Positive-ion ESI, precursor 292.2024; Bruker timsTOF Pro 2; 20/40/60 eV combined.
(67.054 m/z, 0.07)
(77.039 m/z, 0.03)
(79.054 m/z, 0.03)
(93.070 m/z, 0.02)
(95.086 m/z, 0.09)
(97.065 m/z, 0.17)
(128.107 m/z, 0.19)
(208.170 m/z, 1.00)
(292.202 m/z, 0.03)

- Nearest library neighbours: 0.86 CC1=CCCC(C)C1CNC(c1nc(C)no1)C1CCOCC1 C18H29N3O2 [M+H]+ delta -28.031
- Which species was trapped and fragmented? [M+H]+
- Neutral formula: C16H25N3O2
- Interpreted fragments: 208.170 C13H22NO+, 128.107 C7H14NO+, 97.065 C6H9O+, 95.086 C7H11+, 67.054 C5H7+
- Proposed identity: [(cyclohex-3-en-1-yl)methyl][(3-methyl-1,2,4-oxadiazol-5-yl)(oxan-4-yl)methyl]amine
- Give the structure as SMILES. C1COCCC1C(NCC1CC=CCC1)c1nc(C)no1
